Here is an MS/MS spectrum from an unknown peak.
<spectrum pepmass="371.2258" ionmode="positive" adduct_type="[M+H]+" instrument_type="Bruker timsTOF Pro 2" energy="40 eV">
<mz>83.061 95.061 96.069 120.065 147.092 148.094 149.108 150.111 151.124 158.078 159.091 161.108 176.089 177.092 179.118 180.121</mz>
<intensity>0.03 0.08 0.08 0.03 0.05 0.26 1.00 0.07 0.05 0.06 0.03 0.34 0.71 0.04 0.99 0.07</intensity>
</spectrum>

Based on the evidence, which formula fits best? C18H28F2N4O2. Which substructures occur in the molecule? amide; tertiary amine; piperidine; imidazole. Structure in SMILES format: Cn1ccnc1C(NC(=O)C1CCN(CC(F)F)CC1)C1CCOCC1.
